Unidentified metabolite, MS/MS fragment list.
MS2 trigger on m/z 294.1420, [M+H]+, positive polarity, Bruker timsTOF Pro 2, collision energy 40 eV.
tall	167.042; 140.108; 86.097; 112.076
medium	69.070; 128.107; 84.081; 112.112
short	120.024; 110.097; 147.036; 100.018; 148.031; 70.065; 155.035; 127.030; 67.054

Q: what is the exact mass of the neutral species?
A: 293.1340
Q: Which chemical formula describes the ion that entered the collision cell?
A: C15H18F2N3O+
Q: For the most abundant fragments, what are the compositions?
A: 167.042 C8H5F2N2+; 140.108 C8H14NO+; 128.107 C7H14NO+; 112.112 C7H14N+; 112.076 C6H10NO+; 86.097 C5H12N+; 84.081 C5H10N+; 69.070 C5H9+
Q: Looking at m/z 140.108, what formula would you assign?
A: C8H14NO+
Q: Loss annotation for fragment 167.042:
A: C7H13NO
Q: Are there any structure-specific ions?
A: 84.081 = tetrahydropyridinium (piperidine type)
Q: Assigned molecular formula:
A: C15H17F2N3O
Q: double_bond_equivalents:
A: 8
Q: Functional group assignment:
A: amide, aniline nitrogen, nitrile, benzene ring, piperidine, aryl fluoride
Q: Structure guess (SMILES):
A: N#Cc1cc(F)c(NCCC(=O)N2CCCCC2)c(F)c1
